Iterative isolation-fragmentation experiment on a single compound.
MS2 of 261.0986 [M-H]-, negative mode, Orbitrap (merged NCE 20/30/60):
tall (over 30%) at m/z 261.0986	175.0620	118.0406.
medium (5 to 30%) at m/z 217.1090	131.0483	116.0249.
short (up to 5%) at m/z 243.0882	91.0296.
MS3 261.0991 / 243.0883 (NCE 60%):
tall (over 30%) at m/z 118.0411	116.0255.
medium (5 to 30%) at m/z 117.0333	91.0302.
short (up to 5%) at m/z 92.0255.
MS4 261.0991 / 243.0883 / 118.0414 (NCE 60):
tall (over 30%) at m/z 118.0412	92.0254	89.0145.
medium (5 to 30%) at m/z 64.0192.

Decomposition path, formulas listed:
C12H13N4O3-, minus H2O gives C12H11N4O2-, minus C6H7NO2 gives C6H4N3-
What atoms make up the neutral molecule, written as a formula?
C12H14N4O3
What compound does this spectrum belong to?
4-[methyl(7H-pyrrolo[2,3-d]pyrimidine-4-carbonyl)amino]butanoic acid
Assigned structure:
CN(CCCC(=O)O)C(=O)c1ncnc2[nH]ccc12
